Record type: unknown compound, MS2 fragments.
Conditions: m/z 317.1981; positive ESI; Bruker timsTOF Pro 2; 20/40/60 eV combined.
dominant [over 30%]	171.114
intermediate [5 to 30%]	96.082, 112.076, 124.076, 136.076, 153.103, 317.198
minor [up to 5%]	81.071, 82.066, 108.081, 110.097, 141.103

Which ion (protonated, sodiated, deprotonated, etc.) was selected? [M+H]+. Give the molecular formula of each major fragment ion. 171.114 C8H15N2O2+; 136.076 C8H10NO+; 112.076 C6H10NO+. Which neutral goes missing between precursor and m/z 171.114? C9H10N2. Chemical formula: C17H24N4O2. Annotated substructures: amide; alcohol; tertiary amine; benzene ring; piperidine; imidazole. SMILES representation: Cn1c(CCN2CCCC(O)(CC(N)=O)C2)nc2ccccc21.
